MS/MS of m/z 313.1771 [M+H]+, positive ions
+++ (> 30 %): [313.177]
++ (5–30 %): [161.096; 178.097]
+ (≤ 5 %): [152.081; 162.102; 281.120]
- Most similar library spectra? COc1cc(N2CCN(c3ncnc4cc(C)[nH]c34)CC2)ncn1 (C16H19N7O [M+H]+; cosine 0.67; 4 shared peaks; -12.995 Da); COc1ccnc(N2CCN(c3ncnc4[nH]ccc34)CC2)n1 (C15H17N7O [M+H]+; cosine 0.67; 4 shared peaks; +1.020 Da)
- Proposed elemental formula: C16H20N6O
- Please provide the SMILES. COc1ccnc(N2CCN(c3cc(C4CC4)ncn3)CC2)n1
- MS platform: Orbitrap ID-X
- Which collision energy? NCE 20%
